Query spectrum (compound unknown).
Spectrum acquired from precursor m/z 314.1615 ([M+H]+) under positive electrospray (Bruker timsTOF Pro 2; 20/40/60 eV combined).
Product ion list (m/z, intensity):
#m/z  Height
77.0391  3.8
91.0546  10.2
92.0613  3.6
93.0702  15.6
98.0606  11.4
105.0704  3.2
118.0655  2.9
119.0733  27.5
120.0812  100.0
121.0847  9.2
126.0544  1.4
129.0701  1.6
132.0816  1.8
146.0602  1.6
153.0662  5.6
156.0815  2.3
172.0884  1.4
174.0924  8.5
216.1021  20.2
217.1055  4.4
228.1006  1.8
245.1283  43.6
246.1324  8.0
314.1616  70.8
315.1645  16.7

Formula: C16H19N5O2
Smiles: O=C1CCC(C(=O)NCc2ccc(Cn3cncn3)cc2)CN1
